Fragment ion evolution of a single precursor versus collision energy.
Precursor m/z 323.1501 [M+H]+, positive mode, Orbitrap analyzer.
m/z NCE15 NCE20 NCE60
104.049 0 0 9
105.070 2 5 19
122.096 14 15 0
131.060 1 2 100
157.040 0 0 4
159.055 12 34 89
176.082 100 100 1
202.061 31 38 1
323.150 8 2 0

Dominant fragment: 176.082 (C9H10N3O+) at low energy, 131.060 (C8H7N2+) at high energy.
Note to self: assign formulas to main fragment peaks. 202.061 C10H8N3O2+; 176.082 C9H10N3O+; 159.055 C9H7N2O+; 131.060 C8H7N2+; 122.096 C8H12N+; 105.070 C8H9+
Provide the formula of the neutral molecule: C18H18N4O2
Structure, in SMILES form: O=C(NCCc1ccccc1)NCc1nccnc1-c1ccoc1
